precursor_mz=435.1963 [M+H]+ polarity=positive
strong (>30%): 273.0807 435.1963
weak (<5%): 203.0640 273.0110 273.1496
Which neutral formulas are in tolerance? C23H26N6OS (+0.3 ppm), C14H35ClN6O3S2 (-2.4 ppm), C21H36FO2PS2 (+2.7 ppm), C22H30F4O2S (-2.9 ppm), C18H36ClFO6S (-3.4 ppm); 88 CHNOPSFCl formulas within 5 ppm. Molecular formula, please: C23H26N6OS. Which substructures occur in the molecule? amide; aniline nitrogen; thioether; benzene ring; piperazine. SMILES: Cc1ccc(N2CCn3c(SCC(=O)N4CCN(c5ccccc5)CC4)nnc32)cc1. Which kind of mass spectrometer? Orbitrap ID-X. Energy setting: 20% (normalized).
